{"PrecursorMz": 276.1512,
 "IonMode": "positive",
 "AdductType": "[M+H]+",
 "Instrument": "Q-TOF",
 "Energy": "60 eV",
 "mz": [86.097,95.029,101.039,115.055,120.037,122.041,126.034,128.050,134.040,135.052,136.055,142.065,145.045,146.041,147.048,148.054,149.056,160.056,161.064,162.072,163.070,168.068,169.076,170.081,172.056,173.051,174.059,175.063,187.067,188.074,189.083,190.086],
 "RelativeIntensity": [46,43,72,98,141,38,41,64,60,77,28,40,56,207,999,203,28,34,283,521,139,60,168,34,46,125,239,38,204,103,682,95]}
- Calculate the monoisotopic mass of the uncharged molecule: 275.1434
- Elemental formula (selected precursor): C15H19FN3O+
- For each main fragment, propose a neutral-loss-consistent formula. 189.083 C11H10FN2+; 174.059 C10H7FN2+; 147.048 C9H6FN+
- Give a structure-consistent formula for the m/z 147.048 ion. C9H6FN+
- Fragment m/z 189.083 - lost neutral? C4H9NO
- Formula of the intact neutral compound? C15H18FN3O
- RDBE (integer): 8
- Inferred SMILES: CCN(C)C(=O)C(C)Nc1ccnc2cc(F)ccc12
